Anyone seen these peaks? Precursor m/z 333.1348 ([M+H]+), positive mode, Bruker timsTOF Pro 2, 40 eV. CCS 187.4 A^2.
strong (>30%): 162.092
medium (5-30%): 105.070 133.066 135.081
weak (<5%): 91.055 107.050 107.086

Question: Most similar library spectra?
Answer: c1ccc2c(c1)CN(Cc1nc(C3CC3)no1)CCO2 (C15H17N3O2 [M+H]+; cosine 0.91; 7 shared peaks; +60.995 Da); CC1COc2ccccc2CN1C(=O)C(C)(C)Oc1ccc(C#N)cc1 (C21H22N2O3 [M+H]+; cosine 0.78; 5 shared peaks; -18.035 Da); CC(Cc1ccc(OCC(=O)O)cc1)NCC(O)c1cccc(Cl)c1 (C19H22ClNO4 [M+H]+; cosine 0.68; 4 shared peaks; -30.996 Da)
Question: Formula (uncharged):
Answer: C19H16N4O2
Question: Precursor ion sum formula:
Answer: C19H17N4O2+
Question: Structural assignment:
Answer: c1(CN2CCOc3ccccc3C2)nnc(-c2ccc(C#N)cc2)o1
